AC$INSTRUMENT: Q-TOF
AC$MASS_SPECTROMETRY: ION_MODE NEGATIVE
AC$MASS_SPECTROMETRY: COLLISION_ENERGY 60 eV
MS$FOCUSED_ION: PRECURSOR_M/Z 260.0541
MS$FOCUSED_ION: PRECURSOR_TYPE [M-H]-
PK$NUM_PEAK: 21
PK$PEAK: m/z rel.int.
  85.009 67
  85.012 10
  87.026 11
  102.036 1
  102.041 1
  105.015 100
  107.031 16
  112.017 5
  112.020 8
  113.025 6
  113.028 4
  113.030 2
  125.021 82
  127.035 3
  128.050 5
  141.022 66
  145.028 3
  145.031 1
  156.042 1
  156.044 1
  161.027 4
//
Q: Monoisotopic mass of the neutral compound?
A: 261.0613
Q: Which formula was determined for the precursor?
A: C11H9F3NO3-
Q: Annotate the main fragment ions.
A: 145.028 C7H4F3-, 125.021 C7H3F2-
Q: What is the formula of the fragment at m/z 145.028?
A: C7H4F3-
Q: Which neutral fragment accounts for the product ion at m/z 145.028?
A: C4H5NO3
Q: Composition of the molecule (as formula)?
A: C11H10F3NO3
Q: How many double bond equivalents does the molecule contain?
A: 6
Q: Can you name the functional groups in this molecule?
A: carboxylic acid, amide, benzene ring, aryl fluoride
Q: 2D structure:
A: CC(NC(=O)c1cc(C(F)F)ccc1F)C(=O)O
Q: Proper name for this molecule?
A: (2R)-2-{[5-(difluoromethyl)-2-fluorophenyl]formamido}propanoic acid
